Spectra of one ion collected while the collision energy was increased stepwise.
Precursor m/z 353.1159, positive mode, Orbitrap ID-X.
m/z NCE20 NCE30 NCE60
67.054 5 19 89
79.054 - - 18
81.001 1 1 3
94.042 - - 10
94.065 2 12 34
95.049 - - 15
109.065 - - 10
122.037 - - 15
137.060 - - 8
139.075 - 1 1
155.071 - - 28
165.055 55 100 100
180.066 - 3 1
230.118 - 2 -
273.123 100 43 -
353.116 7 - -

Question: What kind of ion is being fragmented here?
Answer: [M+H]+
Question: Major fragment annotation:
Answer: 273.123 C15H17N2O3+; 122.037 C7H6O2+; 95.049 C6H7O+; 94.042 C6H6O+; 79.054 C6H7+; 67.054 C5H7+
Question: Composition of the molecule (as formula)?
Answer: C16H20N2O5S
Question: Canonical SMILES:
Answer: COc1ccc(-c2nc(C3(S(C)(=O)=O)CCCC3)no2)cc1OC
